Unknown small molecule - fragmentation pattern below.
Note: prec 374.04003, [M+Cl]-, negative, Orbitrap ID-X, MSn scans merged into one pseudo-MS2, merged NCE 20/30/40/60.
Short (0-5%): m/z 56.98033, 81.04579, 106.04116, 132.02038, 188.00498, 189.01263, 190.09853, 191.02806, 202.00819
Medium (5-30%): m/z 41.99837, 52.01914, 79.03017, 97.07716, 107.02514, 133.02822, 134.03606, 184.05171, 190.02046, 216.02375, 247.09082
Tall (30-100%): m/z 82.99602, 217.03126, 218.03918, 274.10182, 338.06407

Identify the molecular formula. C14H17N3O3S2
Identify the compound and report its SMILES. CC(C)(C)n1nc2c(c1NC(=O)c1cccs1)CS(=O)(=O)C2
